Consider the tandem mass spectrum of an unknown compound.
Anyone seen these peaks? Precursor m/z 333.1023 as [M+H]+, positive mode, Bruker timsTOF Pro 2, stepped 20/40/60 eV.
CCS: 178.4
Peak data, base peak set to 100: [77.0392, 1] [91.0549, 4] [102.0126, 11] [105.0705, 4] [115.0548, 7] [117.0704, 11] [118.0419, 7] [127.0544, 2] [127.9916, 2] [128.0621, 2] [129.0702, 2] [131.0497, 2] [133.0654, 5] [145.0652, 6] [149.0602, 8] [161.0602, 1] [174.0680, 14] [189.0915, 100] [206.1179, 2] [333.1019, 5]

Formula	C15H16N4O3S
Smiles	O=C(Nc1cnns1)NC(c1ccc2c(c1)OCCO2)C1CC1
Name	1-[cyclopropyl(2,3-dihydro-1,4-benzodioxin-6-yl)methyl]-3-(1,2,3-thiadiazol-5-yl)urea
